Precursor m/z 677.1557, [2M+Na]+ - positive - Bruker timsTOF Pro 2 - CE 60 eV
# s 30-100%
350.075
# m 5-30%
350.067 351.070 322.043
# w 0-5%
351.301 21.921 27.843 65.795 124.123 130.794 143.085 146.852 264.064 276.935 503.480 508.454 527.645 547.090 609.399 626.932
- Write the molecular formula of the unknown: C14H12F3N3O3
- Write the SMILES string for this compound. CCOC(=O)c1cc(NC(=O)Cc2cc(F)c(F)cc2F)[nH]n1
- What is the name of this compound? ethyl 5-[2-(2,4,5-trifluorophenyl)acetamido]-1H-pyrazole-3-carboxylate
